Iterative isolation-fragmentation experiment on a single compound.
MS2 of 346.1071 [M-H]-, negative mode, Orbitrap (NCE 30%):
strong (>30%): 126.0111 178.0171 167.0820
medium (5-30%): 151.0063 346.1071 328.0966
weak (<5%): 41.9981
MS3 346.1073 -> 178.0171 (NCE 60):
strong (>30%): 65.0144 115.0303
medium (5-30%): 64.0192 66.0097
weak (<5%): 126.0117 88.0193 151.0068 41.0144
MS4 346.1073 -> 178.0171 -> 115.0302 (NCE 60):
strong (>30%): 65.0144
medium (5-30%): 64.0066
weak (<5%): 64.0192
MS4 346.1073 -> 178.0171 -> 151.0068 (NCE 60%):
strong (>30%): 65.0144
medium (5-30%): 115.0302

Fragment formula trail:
C16H17ClN5O2- -(C8H12N2O2)-> C8H5ClN3- -(CHN)-> C7H4ClN2-
formula: C16H18ClN5O2
smiles: NC(=O)C1(NC(=O)c2cnn(-c3ccc(Cl)cc3)n2)CCCCC1
